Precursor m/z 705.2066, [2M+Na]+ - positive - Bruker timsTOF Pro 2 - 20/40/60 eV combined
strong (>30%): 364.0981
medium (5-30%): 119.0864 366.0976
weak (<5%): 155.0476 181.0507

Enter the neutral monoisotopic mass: 341.1086. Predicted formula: C19H19NO3S. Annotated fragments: 364.0981 C19H19NNaO3S+; 119.0864 C9H11+. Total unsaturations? 11. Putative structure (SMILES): Cc1ccc(C)c(CS(=O)(=O)Cc2cc(-c3ccccc3)on2)c1.
